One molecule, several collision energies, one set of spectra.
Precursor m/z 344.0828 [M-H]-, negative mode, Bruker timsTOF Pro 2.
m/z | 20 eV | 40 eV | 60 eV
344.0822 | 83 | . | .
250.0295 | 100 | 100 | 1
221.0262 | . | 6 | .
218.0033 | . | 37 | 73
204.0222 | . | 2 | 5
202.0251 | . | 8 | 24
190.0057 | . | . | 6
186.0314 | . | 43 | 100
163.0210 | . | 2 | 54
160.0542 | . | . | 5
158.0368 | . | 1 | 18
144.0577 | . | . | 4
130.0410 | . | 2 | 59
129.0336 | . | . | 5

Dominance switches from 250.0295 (C10H8N3O3S-) to 186.0314 (C9H4N3O2-) across the collision energy range.
Question: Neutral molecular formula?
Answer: C15H15N5O3S
Question: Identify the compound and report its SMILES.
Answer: COC(=O)c1cc(C)nc2nc(SCCc3cn[nH]c3)[nH]c(=O)c12
